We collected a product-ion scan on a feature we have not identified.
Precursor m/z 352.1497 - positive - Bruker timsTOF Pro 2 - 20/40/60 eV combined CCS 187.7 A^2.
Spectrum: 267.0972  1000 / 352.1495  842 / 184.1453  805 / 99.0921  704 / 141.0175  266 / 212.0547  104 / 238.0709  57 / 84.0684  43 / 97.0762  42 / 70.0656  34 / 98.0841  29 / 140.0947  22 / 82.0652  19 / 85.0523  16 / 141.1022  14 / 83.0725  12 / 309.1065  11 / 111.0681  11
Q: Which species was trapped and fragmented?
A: [M+H]+
Q: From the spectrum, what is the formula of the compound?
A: C17H22FN3O2S
Q: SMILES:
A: c1cc(SCC(=O)N2CCN(CC(=O)NCC=C)CC2)ccc1F
